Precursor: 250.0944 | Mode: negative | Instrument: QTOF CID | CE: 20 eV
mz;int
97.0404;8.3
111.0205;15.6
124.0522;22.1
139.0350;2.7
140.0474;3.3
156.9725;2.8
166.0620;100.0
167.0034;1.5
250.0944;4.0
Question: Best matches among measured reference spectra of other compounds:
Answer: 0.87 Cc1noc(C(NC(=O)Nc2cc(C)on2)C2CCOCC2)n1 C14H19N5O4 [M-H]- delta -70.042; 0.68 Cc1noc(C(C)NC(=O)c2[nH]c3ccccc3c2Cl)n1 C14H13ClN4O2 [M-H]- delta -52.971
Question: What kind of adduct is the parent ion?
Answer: [M-H]-
Question: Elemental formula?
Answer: C10H13N5O3
Question: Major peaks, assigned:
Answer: 166.0620 C7H8N3O2-; 140.0474 C5H6N3O2-; 124.0522 C5H6N3O-; 111.0205 C4H3N2O2-; 97.0404 C4H5N2O-
Question: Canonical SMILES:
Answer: Cc1noc(C(C)NC(=O)Nc2cc(C)on2)n1
